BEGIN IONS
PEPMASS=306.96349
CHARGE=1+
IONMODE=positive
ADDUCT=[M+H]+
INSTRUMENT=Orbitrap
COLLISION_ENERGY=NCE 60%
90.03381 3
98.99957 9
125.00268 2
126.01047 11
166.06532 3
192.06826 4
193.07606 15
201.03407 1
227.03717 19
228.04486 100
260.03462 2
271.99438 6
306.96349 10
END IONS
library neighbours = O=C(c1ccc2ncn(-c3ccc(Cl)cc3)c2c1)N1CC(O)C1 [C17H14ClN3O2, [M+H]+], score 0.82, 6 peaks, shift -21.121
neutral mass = 305.9559
formula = C13H8BrClN2
smiles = Clc1ccc2nc(-c3cccc(Br)c3)[nH]c2c1
